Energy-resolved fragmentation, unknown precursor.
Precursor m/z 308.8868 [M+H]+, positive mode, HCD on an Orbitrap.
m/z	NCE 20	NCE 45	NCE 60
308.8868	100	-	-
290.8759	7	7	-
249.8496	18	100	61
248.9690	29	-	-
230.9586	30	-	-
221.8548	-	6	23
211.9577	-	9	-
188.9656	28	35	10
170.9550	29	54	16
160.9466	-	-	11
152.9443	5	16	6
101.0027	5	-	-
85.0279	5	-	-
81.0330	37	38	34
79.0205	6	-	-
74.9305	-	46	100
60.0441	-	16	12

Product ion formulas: 249.8496 C5H2Br2NO+, 221.8548 C4H2Br2N+, 188.9656 C5H6BrN2O+, 170.9550 C5H4BrN2+, 60.0441 C2H6NO+. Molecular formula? C7H6Br2N2O2. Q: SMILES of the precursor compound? O=C1NCC(O)n2c1cc(Br)c2Br. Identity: 6,7-dibromo-4-hydroxy-1H,2H,3H,4H-pyrrolo[1,2-a]pyrazin-1-one. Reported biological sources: Agelas dendromorpha, Agelas cervicornis.
